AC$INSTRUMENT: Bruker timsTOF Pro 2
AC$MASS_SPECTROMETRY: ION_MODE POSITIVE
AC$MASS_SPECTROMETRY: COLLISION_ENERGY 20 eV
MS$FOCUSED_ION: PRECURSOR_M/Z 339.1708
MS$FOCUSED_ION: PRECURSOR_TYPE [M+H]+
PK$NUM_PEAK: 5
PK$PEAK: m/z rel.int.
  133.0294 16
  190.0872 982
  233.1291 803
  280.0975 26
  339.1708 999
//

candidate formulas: C15H25F3N2OS (-1.3 ppm), C20H22N2O3 (+1.4 ppm), C12H23F5N2O3 (+1.9 ppm), C13H19FN8O2 (+6.0 ppm); 45 CHNOPSFCl formulas within 10 ppm
formula: C20H22N2O3
fragments: 233.1291 C13H17N2O2+, 190.0872 C11H12NO2+
smiles: CCN(C)C(=O)c1cccc(C(=O)N2CCOc3ccccc3C2)c1
